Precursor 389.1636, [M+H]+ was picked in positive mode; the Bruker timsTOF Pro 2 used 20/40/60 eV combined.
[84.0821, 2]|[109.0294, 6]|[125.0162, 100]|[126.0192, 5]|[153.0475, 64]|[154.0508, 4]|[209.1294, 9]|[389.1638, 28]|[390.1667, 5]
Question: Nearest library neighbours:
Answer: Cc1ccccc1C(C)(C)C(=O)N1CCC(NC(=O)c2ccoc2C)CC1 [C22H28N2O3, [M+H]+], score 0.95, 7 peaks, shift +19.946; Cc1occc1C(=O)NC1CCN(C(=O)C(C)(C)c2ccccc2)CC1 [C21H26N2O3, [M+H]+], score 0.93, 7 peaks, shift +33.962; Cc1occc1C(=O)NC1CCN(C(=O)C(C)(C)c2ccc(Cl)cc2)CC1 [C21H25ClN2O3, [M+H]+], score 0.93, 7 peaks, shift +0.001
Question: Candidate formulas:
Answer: C21H25ClN2O3 (+2.5 ppm), C17H29ClF3O2P (+4.5 ppm), C16H23ClF2N6O (-6.9 ppm); 115 CHNOPSFCl formulas within 10 ppm
Question: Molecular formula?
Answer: C21H25ClN2O3
Question: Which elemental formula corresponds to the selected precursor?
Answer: C21H26ClN2O3+
Question: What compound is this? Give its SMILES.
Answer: C(C)(C)(C(=O)N1CCC(NC(=O)c2ccoc2C)CC1)c1ccccc1Cl
Question: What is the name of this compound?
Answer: N-{1-[2-(2-chlorophenyl)-2-methylpropanoyl]piperidin-4-yl}-2-methylfuran-3-carboxamide
